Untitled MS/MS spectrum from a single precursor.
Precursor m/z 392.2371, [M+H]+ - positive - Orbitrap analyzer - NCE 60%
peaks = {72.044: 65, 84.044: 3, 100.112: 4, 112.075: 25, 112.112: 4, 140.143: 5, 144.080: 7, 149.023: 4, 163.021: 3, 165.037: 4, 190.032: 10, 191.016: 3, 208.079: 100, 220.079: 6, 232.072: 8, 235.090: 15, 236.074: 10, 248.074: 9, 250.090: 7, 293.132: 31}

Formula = C21H33N3O2S
Smiles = CC1CCN(CCCNC(=O)C2CCc3sc(C(=O)N(C)C)cc3C2)CC1
Name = N2,N2-DIMETHYL-N5-[3-(4-METHYLPIPERIDIN-1-YL)PROPYL]-4,5,6,7-TETRAHYDRO-1-BENZOTHIOPHENE-2,5-DICARBOXAMIDE
